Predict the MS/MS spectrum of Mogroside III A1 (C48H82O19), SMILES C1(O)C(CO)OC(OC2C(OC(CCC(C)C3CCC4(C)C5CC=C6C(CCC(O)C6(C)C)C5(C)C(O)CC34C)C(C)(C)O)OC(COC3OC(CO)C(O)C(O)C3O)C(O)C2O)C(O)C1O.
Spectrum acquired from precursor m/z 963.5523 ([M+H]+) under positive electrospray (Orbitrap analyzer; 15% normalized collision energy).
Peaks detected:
* 85.0283: 9 <C4H5O2+>
* 145.0495: 35 <C6H9O4+>
* 163.0601: 37 <C6H11O5+>
* 289.0923: 11
* 325.1132: 100
* 423.3625: 41 <C30H47O+>
* 441.3731: 39 <C30H49O2+>
* 459.3830: 11 <C30H51O3+>
